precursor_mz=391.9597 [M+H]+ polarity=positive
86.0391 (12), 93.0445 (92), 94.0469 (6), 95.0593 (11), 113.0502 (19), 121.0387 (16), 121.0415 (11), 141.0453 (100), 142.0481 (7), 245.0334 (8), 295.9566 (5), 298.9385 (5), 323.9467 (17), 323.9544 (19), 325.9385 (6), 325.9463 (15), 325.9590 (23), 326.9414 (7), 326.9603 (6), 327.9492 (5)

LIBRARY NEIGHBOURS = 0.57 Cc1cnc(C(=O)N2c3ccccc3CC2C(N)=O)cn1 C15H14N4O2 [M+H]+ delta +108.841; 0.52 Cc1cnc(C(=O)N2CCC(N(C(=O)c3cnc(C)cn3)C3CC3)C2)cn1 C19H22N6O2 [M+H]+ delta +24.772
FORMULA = C13H9BrClF2N3O2
FRAGMENTS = 327.9492 C11H8BrClN3O2+, 326.9414 C11H7BrClN3O2+, 121.0387 C6H5N2O+, 95.0593 C5H7N2+, 93.0445 C5H5N2+
SMILES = Cc1cnc(C(=O)Nc2cc(Cl)cc(Br)c2OC(F)F)cn1
INSTRUMENT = Bruker timsTOF Pro 2
COLLISION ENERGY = 40 eV
CCS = 182.5
